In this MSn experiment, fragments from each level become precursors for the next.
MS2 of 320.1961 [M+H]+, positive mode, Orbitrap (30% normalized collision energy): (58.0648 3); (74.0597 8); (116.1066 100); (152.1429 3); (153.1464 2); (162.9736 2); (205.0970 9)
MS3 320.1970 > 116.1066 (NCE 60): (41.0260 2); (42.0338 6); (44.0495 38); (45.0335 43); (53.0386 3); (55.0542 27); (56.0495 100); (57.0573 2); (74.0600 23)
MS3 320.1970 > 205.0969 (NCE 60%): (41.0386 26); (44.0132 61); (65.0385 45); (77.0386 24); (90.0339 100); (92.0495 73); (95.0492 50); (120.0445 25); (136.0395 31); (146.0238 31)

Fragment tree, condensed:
C17H26N3O3+ -(C11H12N2O2)-> C6H14NO+
C17H26N3O3+ -(C6H13NO)-> C11H13N2O2+
Q: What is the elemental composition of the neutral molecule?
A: C17H25N3O3
Q: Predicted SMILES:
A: CCCNC(=O)c1cccc(NC(=O)N2CCOCC(C)C2)c1
